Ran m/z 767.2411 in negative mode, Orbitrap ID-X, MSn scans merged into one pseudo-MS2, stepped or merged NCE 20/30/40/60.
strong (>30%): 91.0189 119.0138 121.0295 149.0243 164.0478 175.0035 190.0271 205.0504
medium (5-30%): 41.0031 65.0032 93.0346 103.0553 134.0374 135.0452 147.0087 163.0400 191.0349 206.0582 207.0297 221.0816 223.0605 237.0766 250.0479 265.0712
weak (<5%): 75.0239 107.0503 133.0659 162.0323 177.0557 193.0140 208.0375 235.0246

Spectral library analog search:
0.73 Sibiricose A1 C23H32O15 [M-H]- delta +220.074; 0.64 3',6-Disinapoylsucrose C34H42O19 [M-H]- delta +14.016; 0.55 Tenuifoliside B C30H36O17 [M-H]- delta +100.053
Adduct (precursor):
[M-H]-
Proposed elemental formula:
C35H44O19
Do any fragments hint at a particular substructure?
163.0400 = coumarate
Unsaturation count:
14
Top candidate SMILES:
COc1cc(C=CC(=O)OCC2OC(OC3(CO)OC(CO)C(O)C3OC(=O)C=Cc3cc(OC)c(OC)c(OC)c3)C(O)C(O)C2O)cc(OC)c1O
Compound:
Tenuifoliside C
Best-known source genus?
Polygala
